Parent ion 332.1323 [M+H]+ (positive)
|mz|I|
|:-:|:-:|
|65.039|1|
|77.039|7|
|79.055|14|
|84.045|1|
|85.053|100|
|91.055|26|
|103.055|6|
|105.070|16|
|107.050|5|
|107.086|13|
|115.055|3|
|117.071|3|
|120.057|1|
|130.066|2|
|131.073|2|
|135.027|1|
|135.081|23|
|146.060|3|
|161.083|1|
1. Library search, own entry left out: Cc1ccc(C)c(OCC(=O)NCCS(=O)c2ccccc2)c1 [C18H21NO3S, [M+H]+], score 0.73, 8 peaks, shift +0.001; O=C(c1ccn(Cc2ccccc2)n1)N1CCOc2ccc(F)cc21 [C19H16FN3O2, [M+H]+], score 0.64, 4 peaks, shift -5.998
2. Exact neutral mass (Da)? 331.1242
3. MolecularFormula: C18H21NO3S
4. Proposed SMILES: CCc1ccc(OCC(=O)NCCS(=O)c2ccccc2)cc1
5. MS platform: Bruker timsTOF Pro 2
6. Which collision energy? 60 eV
7. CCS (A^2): 183.4
